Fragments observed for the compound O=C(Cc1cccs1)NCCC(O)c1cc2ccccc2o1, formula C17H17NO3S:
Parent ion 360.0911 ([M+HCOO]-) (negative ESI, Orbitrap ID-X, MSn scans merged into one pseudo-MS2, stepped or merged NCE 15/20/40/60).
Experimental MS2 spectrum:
44.998:1000
314.085:851 [C17H16NO3S-]
117.035:845 [C8H5O-]
41.998:738 [CNO-]
140.017:316 [C6H6NOS-]
190.087:106 [C11H12NO2-]
107.050:99
97.012:54 [C5H5S-]
196.043:46 [C9H10NO2S-]
173.061:39 [C11H9O2-]
96.004:28 [C5H4S-]
106.043:28
